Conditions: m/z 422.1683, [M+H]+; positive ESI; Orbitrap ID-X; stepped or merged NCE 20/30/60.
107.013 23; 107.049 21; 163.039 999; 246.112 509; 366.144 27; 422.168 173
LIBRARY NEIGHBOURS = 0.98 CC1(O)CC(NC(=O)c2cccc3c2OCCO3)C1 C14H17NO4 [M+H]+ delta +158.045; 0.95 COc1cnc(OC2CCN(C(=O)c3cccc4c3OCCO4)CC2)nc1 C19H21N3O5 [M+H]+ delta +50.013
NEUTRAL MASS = 421.1613
CANDIDATE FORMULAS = C21H22F3N3O3 (-0.7 ppm), C25H25FNO2P (+0.8 ppm), C24H24FN3OS (-3.3 ppm), C26H28ClNS (-4.9 ppm); 78 CHNOPSFCl formulas within 5 ppm
FORMULA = C21H22F3N3O3
SMILES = CN(c1ncccc1C(F)(F)F)C1CCCN(C(=O)c2cccc3c2OCCO3)C1
